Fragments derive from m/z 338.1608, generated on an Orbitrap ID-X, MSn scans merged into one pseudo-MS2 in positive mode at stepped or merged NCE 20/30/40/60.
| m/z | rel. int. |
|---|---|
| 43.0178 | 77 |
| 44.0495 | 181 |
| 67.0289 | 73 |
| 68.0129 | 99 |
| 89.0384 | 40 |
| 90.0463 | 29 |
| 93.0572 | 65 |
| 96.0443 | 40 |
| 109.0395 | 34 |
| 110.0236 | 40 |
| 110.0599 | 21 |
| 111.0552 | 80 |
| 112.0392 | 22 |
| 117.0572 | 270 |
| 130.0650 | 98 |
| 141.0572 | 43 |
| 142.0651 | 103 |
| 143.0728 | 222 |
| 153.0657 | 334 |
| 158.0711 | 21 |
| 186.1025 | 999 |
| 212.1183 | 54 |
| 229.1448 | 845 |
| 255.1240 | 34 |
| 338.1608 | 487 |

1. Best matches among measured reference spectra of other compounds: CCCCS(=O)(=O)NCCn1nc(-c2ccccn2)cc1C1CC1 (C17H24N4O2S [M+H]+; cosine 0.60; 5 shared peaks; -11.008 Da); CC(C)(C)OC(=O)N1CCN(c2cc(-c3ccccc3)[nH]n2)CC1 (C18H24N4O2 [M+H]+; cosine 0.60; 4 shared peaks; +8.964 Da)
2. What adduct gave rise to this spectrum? [M+H]+
3. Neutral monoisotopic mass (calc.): 337.1539
4. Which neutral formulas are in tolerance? C10H20F5N5O2 (-0.6 ppm), C18H19N5O2 (-1.0 ppm), C13H20ClN9 (+1.5 ppm), C13H22F3N5S (-3.8 ppm); 19 CHNOPSFCl formulas within 5 ppm
5. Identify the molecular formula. C18H19N5O2
6. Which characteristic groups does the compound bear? amide; pyridine; pyrazole
7. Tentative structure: Cc1oncc1C(=O)NCCn1nc(-c2ccccn2)cc1C1CC1
